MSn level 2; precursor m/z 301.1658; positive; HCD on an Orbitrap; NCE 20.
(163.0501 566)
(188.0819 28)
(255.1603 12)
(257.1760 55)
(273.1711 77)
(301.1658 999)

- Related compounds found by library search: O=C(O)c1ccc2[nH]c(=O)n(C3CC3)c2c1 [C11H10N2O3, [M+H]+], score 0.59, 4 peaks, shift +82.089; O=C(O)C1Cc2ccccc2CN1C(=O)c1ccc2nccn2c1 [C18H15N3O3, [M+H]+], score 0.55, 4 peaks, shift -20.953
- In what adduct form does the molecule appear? [M+H]+
- Empirical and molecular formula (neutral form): C16H20N4O2
- Exercise: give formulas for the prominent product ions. 273.1711 C15H21N4O+, 257.1760 C15H21N4+
- Detected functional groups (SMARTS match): amide; lactam; pyridine; piperazine
- Structure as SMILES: CC(C)CC1C(=O)NCCN1C(=O)c1cc2cnccc2[nH]1
